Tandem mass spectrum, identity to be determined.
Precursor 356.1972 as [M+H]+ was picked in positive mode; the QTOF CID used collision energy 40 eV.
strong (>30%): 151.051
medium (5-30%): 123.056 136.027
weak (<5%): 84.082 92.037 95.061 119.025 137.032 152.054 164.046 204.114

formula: C20H25N3O3
smiles: N1(C(=O)Nc2cccnc2OC)CCC(Oc2c(C)cccc2C)CC1
